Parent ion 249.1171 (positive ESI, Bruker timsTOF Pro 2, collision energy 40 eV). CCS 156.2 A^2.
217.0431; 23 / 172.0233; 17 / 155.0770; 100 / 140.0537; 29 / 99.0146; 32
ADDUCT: [M+H-NH3]+
CANDIDATE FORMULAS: C13H25Cl2N (-0.1 ppm), C12H19N5S (+1.0 ppm), C10H21FN3O2P (+3.1 ppm); 11 CHNOPSFCl formulas within 10 ppm
FORMULA: C12H19N5S
FRAGMENTS: 155.0770 C8H13NS+, 140.0537 C7H10NS+, 99.0146 C4H5NS+
SMILES: CC(N)c1cn(Cc2csc(C(C)(C)C)n2)nn1
